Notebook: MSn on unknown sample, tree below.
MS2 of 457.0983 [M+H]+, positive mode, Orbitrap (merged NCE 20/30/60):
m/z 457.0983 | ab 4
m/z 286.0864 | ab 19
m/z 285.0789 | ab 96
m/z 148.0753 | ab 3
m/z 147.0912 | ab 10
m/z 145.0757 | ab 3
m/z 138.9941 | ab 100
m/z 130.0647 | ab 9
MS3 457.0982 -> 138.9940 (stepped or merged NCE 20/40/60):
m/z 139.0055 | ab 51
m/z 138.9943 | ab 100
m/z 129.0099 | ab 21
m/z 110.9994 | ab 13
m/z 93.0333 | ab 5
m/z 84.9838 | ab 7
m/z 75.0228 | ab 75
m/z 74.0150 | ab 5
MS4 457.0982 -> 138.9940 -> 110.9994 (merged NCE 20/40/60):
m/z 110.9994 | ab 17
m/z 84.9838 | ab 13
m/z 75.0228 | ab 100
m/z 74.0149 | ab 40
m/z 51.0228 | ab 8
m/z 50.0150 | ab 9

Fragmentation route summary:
C23H22ClN2O4S+ -(C16H18N2O3S)-> C7H4ClO+ -(CO)-> C6H4Cl+
Q: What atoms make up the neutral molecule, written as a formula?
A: C23H21ClN2O4S
Q: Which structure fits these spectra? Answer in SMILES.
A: c1cccc(C(=O)Nc2ccc3c(c2)CCCN3S(=O)(=O)c2ccc(OC)cc2)c1Cl
Q: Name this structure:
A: 2-chloro-N-[1-(4-methoxybenzenesulfonyl)-1,2,3,4-tetrahydroquinolin-6-yl]benzamide
